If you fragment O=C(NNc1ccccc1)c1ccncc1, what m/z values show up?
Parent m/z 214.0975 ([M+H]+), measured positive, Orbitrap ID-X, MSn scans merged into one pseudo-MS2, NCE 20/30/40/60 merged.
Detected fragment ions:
1) mz=51.0230, relInt=0.108
2) mz=65.0385, relInt=0.051
3) mz=66.0338, relInt=0.048
4) mz=66.0464, relInt=0.094
5) mz=78.0337, relInt=0.065
6) mz=79.0414, relInt=0.902
7) mz=80.0493, relInt=0.081
8) mz=92.0494, relInt=0.032
9) mz=93.0447, relInt=0.104
10) mz=93.0572, relInt=0.329
11) mz=105.0446, relInt=0.343
12) mz=106.0285, relInt=0.035
13) mz=108.0680, relInt=0.037
14) mz=110.0598, relInt=0.078
15) mz=121.0396, relInt=1.000
16) mz=122.0473, relInt=0.059
17) mz=123.0552, relInt=0.141
18) mz=196.0871, relInt=0.152
19) mz=214.0977, relInt=0.774
